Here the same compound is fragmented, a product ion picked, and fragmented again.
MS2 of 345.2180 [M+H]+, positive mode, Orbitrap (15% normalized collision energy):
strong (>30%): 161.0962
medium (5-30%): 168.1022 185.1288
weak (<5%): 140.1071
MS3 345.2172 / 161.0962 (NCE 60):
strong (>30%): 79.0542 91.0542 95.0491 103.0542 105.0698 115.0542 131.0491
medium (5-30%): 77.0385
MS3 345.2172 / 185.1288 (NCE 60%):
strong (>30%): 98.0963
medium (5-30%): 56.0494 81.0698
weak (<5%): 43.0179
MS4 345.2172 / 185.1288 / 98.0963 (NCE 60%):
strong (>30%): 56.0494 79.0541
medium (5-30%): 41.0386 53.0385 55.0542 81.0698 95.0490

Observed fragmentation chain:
C20H29N2O3+, minus C9H16N2O2 gives C11H13O+
C20H29N2O3+, minus C11H12O gives C9H17N2O2+, minus C3H5NO2 gives C6H12N+
Q: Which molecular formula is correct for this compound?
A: C20H28N2O3
Q: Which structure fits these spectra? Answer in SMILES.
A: CCc1cccc2c1OCCC2NC(=O)C1(NC(C)=O)CCCCC1
